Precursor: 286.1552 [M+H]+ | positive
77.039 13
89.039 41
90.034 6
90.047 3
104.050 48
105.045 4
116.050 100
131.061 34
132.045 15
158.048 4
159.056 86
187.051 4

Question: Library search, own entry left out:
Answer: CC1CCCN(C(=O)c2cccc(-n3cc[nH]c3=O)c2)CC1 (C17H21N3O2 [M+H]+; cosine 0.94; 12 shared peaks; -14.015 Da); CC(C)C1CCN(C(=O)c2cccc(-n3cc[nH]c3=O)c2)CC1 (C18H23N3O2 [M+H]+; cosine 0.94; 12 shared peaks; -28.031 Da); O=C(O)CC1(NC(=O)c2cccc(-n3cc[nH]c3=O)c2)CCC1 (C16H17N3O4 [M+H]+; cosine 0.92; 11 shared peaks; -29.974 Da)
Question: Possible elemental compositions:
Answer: C16H19N3O2 (+0.7 ppm), C11H22F3N3S (-2.6 ppm), C13H23ClF3N (+2.8 ppm), C10H24ClN3O4 (+8.4 ppm); 22 CHNOPSFCl formulas within 10 ppm
Question: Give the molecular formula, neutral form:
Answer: C16H19N3O2
Question: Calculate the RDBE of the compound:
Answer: 9
Question: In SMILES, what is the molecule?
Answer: O=C(c1cccc(-n2cc[nH]c2=O)c1)N1CCCCCC1
Question: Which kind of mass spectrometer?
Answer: Bruker timsTOF Pro 2
Question: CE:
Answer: 60 eV
Question: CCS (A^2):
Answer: 166.2
